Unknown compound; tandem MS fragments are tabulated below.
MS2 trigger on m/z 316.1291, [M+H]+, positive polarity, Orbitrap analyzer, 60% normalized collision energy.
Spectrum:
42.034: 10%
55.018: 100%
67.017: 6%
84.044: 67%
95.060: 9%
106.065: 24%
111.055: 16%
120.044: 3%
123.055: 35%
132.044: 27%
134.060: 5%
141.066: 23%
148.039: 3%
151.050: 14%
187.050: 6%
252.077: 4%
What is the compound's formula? C16H17N3O4. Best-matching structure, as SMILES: C(C(=O)Nc1ccccc1C(=O)OCC)n1cnc(C)cc1=O.
